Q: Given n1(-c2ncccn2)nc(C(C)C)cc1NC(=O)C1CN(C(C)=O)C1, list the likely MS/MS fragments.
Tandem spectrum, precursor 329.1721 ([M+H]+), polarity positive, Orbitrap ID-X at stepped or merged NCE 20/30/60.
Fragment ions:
#1 55.0174|25 C3H3O+
#2 96.0552|10
#3 97.0390|9 C4H5N2O+
#4 108.0553|4
#5 120.0550|3 C6H6N3+
#6 145.0505|17 C7H5N4+
#7 162.0771|36 C7H8N5+
#8 162.1024|75 C9H12N3+
#9 173.0960|5
#10 174.0774|11 C8H8N5+
#11 188.0931|4 C9H10N5+
#12 189.1005|5 C9H11N5+
#13 204.1244|97 C10H14N5+
#14 216.1247|21 C11H14N5+
#15 228.0884|7 C11H10N5O+
#16 233.1398|6 C12H17N4O+
#17 245.1280|4
#18 258.1349|100 C13H16N5O+
#19 270.1351|30 C14H16N5O+
#20 329.1717|74 C16H21N6O2+
